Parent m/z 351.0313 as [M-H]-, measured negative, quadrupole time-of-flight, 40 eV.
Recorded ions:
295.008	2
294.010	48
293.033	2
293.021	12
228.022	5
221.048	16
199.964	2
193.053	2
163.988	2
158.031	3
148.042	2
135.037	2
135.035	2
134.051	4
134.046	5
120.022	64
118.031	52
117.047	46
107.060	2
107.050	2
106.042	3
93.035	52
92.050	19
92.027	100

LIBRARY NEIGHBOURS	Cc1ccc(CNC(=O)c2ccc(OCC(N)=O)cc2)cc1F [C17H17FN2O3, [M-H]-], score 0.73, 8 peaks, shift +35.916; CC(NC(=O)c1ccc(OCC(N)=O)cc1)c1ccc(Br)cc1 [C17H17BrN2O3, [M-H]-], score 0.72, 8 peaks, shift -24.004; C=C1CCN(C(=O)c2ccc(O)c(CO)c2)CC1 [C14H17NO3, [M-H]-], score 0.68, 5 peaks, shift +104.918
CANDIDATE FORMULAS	C16H14Cl2N2O3 (+1.2 ppm), C11H19ClF2O4S2 (+1.3 ppm), C18H4F4N4 (+3.9 ppm), C11H8N6O8 (-5.1 ppm); 154 CHNOPSFCl formulas within 10 ppm
FORMULA	C16H14Cl2N2O3
FRAGMENTS	93.035 C6H5O-; 92.050 C6H6N-
GROUPS	amide; benzene ring; aryl chloride
NAME	4-(carbamoylmethoxy)-N-[(2,4-dichlorophenyl)methyl]benzamide
SMILES	NC(=O)COc1ccc(C(=O)NCc2ccc(Cl)cc2Cl)cc1
